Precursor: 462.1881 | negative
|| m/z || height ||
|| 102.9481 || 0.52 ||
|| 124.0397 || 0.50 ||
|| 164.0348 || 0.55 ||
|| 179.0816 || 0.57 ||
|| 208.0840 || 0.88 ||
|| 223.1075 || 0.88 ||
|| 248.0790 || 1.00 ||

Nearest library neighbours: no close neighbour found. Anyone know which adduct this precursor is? [M+HCOO]-. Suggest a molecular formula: C21H27N3O6. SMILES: C1COCCN1Cc1cc(=O)c(OC)cn1CC(=O)Nc1ccc(OC)c(OC)c1. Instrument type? Orbitrap ID-X. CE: 60% (normalized).
